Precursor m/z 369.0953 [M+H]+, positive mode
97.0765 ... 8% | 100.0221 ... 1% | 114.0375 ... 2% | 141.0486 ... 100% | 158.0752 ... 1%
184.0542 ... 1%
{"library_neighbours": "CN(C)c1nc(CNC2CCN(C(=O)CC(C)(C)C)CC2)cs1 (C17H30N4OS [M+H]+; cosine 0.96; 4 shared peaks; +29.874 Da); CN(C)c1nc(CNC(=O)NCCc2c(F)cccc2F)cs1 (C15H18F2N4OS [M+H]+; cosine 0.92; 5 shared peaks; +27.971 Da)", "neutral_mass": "368.0874", "candidate_formulas": "C16H18ClFN4OS (+1.7 ppm), C10H22F2N2O6S2 (-1.9 ppm), C9H20F3N4O4PS (-4.0 ppm), C14H11F3N6O3 (+9.6 ppm); 148 CHNOPSFCl formulas within 10 ppm", "formula": "C16H18ClFN4OS", "fragments": "141.0486 C6H9N2S+; 97.0765 C5H9N2+", "groups": "urea; benzene ring; thiazole; aryl fluoride; aryl chloride", "smiles": "CN(C)c1nc(CNC(=O)NC2CC2c2ccc(Cl)c(F)c2)cs1", "instrument": "Bruker timsTOF Pro 2", "collision_energy": "40 eV", "ccs": "189.2"}
